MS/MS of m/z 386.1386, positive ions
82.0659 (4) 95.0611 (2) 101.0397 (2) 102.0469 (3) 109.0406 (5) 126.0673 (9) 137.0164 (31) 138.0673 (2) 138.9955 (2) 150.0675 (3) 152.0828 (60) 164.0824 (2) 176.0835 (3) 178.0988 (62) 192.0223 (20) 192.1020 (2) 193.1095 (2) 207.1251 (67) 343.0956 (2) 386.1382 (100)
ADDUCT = [M+H]+
NEUTRAL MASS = 385.1306
CANDIDATE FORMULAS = C19H20ClN5O2 (+2.0 ppm), C13H21F6NO5 (-2.8 ppm), C12H22F2N5O5P (-3.5 ppm), C15H24N5O3PS (-6.3 ppm), C12H24F5N3OS2 (+8.4 ppm); 114 CHNOPSFCl formulas within 10 ppm
FORMULA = C19H20ClN5O2
FRAGMENTS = 192.0223 C10H7ClNO+; 126.0673 C5H8N3O+; 109.0406 C5H5N2O+; 82.0659 C5H8N+
GROUPS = methoxy, tertiary amine, benzene ring, piperazine, pyrimidine, aryl chloride
SMILES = COc1ccnc(N2CCN(Cc3ncc(-c4ccccc4Cl)o3)CC2)n1
INSTRUMENT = Bruker timsTOF Pro 2
COLLISION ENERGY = 20/40/60 eV combined
CCS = 192.3
